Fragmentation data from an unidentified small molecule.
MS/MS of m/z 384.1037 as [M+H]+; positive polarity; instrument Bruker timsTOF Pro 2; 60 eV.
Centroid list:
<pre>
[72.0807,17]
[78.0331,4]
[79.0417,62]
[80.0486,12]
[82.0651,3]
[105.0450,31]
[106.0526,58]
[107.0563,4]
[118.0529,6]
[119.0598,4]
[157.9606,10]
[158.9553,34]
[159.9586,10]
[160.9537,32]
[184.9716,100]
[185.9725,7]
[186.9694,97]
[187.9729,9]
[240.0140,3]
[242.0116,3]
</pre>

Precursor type [M+H]+; M(neutral) = 384.1037 - 1.0073 = 383.0964 Da.
Elemental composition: C15H22BrN5O2, +1.9 ppm, RDBE 7.
The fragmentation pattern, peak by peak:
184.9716 C6H6BrN2+, loss of C9H17N3O2
158.9553 C4H4BrN2+, loss of C11H19N3O2
106.0526 C6H6N2+, loss of C9H17BrN3O2
105.0450 C6H5N2+, loss of C9H18BrN3O2
79.0417 C5H5N+, loss of C10H18BrN4O2
The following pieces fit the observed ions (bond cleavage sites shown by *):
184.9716 *C1(n2cc(Br)cn2)CC1
106.0526 *c1cnn(C2(*)CC2)c1
105.0450 *c1cnn(C2(*)CC2)c1
Annotation: CC1C(=O)N(CCN(C)C)CN1C(=O)C1(n2cc(Br)cn2)CC1, C15H22BrN5O2
